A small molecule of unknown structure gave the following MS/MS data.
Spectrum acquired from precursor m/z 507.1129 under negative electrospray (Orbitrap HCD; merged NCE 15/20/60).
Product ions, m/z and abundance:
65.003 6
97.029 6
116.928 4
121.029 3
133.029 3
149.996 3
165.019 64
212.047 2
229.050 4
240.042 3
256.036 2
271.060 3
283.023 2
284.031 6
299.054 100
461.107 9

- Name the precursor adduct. [M+HCOO]-
- What's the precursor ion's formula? C23H23O13-
- Product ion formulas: 461.107 C22H21O11-, 299.054 C16H11O6-, 284.031 C15H8O6-, 165.019 C8H5O4-, 65.003 C4HO-
- The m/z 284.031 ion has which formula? C15H8O6-
- What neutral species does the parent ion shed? CH2O2 (formic acid from the adduct) to 461.107
- Molecular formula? C22H22O11
- Degree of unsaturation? 12
- Which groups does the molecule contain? phenol; alcohol; methoxy; glycoside; benzene ring
- Structure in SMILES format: COc1cc(O)c2c(=O)c(-c3ccc(O)cc3OC3OC(CO)C(O)C(O)C3O)coc2c1
